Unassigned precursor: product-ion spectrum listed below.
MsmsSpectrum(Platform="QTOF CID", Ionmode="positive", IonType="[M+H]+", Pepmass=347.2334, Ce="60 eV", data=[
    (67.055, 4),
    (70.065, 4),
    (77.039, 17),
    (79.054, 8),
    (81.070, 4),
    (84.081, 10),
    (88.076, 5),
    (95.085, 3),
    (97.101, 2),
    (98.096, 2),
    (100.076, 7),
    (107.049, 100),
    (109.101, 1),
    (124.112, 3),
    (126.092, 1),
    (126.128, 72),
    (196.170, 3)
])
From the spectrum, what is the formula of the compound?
C20H30N2O3
Which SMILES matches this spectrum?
O=C(Cc1cccc(O)c1)N1CCC(CCCN2CCOCC2)CC1
Compound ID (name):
2-(3-hydroxyphenyl)-1-{4-[3-(morpholin-4-yl)propyl]piperidin-1-yl}ethan-1-one
